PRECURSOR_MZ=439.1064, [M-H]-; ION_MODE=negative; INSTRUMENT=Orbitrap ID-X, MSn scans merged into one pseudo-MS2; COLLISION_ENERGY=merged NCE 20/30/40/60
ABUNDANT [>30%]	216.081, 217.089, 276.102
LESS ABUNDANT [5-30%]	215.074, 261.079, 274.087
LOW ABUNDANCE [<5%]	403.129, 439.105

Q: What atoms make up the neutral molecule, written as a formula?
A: C23H21ClN2O5
Q: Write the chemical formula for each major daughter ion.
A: 274.087 C18H12NO2-; 217.089 C16H11N-; 216.081 C16H10N-; 215.074 C16H9N-
Q: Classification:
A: Harmala alkaloids
Q: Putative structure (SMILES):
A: COC(=O)c1ccc(C2c3[nH]c4ccccc4c3CC(C(=O)OC)N2C(=O)CCl)cc1
Q: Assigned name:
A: RSL3
